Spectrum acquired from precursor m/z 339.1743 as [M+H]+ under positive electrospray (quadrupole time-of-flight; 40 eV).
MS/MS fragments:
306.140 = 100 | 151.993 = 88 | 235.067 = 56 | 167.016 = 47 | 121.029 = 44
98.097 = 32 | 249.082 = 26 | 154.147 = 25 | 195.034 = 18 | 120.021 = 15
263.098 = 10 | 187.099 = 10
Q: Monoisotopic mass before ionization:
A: 338.1664
Q: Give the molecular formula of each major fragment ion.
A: 306.140 C16H22N2O2S+; 235.067 C12H13NO2S+; 167.016 C8H7O2S+; 151.993 C7H4O2S+; 98.097 C6H12N+
Q: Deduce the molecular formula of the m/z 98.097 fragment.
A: C6H12N+
Q: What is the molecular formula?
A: C17H26N2O3S
Q: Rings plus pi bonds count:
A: 6
Q: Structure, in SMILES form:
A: CC1CN(CC(C)(C)O)CCN1C(=O)c1ccc(S(C)=O)cc1
